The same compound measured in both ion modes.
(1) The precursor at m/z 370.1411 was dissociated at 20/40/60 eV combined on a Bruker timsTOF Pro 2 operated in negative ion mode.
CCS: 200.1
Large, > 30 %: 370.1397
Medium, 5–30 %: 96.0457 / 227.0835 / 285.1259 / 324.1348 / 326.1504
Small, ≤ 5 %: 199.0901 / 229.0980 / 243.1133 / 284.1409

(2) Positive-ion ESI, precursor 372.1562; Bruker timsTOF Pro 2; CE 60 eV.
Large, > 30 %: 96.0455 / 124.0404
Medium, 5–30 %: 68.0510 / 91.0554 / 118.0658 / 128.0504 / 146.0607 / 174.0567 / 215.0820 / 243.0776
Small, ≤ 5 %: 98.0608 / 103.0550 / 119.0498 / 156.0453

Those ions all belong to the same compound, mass 371.1484 from 370.1411 as [M-H]-; 371.1489 from 372.1562 as [M+H]+.
Molecular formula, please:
C19H21N3O5
Determine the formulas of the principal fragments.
from the [M+H]+ precursor, 174.0567 C10H8NO2+, 146.0607 C9H8NO+, 128.0504 C9H6N+, 124.0404 C6H6NO2+, 96.0455 C5H6NO+
Structure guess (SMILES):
Cc1nc(C)c(C(=O)Nc2cccc(C(=O)N3CCCCC3C(=O)O)c2)o1
